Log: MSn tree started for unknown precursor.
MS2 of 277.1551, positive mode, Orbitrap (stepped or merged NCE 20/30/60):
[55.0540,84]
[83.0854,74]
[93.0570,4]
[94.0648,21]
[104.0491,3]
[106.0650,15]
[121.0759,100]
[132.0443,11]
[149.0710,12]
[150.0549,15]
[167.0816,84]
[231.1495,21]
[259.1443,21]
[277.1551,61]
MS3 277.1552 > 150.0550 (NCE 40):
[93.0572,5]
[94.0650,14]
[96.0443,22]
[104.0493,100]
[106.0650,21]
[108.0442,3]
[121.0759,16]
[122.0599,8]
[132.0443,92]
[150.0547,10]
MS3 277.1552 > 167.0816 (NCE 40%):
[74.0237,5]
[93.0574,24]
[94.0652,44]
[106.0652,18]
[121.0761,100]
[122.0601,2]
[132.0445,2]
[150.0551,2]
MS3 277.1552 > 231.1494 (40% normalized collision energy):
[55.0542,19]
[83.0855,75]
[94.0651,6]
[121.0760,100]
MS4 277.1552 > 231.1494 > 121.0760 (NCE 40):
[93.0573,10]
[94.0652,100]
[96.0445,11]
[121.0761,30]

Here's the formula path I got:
C15H21N2O3+ -(C7H13NO)-> C8H8NO2+
C15H21N2O3+ -(C7H10O)-> C8H11N2O2+
C15H21N2O3+ -(CH2O2)-> C14H19N2O+ -(C7H10O)-> C7H9N2+
ADDUCT	[M+H]+
FORMULA	C15H20N2O3
SMILES	C1CCCCC1C(=O)NC(Cc1ccccn1)C(=O)O
